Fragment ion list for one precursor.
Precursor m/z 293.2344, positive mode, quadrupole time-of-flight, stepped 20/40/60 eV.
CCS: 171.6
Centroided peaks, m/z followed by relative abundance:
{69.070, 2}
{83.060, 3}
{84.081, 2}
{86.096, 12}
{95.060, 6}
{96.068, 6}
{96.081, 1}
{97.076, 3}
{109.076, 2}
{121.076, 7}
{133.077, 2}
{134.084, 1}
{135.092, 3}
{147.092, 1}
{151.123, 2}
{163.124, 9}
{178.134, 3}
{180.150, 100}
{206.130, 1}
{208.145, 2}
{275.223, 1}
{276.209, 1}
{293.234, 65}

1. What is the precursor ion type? [M+H]+
2. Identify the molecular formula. C16H28N4O
3. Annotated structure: n1(C)ccnc1CC1CCCN(C(=O)C(N)C(C)CC)C1
4. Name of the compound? 2-amino-3-methyl-1-{3-[(1-methyl-1H-imidazol-2-yl)methyl]piperidin-1-yl}pentan-1-one
